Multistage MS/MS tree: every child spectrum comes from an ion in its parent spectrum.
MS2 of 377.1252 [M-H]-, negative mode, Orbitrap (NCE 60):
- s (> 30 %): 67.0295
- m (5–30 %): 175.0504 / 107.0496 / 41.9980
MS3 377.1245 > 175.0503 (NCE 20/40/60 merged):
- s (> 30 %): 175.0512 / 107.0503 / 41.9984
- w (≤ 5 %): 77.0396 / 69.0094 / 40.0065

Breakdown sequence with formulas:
C20H17N4O4- -(C11H10N2O2)-> C9H7N2O2-
Candidate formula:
C20H18N4O4
Tentative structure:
O=C(N=C(NC(=O)OCc1ccccc1)n1cccn1)OCc1ccccc1
